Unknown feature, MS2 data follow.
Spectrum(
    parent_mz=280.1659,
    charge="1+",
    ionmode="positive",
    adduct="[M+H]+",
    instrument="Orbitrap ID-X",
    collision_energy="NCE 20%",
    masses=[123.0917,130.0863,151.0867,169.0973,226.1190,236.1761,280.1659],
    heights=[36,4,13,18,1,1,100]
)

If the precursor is [M+H]+, then M = 280.1659 - 1.0073 = 279.1586 Da.
With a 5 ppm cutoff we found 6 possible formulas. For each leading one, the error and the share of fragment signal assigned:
C14H21N3O3 +1.2 ppm, 100%
C12H23F2N3S +2.0 ppm, 51%
C11H22FN3O4 -2.9 ppm, 6%
C12H26NO4P -4.7 ppm, 6%
C8H22N7O2P +4.9 ppm, 79%
Checked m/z 226.1190 again - fits C10H16N3O3+ under C14H21N3O3, nothing fits under C8H22N7O2P.
Formula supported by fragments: C14H21N3O3, +1.2 ppm, RDBE 6.
Identify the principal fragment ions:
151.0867 C8H11N2O+, loss of C6H11NO2
130.0863 C6H12NO2+, loss of C8H10N2O
123.0917 C7H11N2+, loss of C7H11NO3
Substructure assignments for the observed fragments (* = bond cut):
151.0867 *C(=O)Cc1c(C)nn(C)c1C
130.0863 *N(CC(=O)O)CC1CC1
123.0917 *Cc1c(C)nn(C)c1C
Record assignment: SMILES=C(=O)(O)CN(CC1CC1)C(=O)Cc1c(C)nn(C)c1C; formula=C14H21N3O3
